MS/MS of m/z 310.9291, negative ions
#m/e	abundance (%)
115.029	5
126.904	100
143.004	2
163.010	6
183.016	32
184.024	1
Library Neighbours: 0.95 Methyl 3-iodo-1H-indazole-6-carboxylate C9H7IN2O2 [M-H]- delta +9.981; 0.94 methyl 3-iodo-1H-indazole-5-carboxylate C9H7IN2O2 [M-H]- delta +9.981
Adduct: [M-H]-
Formula: C8H4F3IN2
Diagnostic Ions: 126.904 = iodide
Smiles: FC(F)(F)c1ccc2c(I)[nH]nc2c1
Instrument: Orbitrap ID-X
Collision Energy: NCE 60
